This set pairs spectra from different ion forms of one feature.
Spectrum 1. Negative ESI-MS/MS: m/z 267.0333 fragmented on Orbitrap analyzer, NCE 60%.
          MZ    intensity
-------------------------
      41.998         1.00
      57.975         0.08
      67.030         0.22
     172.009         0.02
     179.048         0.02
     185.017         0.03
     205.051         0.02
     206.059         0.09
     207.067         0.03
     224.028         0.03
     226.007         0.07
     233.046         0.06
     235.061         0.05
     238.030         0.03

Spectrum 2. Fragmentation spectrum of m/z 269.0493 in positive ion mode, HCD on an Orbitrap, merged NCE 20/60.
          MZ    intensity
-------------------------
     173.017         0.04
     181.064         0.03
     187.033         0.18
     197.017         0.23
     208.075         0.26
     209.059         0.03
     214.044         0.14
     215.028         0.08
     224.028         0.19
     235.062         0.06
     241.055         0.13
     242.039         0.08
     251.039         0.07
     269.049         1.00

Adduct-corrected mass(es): 268.0406 from 267.0333 as [M-H]-; 268.0420 from 269.0493 as [M+H]+.
{"formula": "C13H8N4OS", "fragments": "from the [M+H]+ precursor, 251.039 C13H7N4S+, 241.055 C12H9N4S+, 224.028 C12H6N3S+, 173.017 C9H5N2S+", "class": "Benzothiazoles", "smiles": "O=C1Nc2ccc3ncsc3c2C1=Cc1cnc[nH]1"}
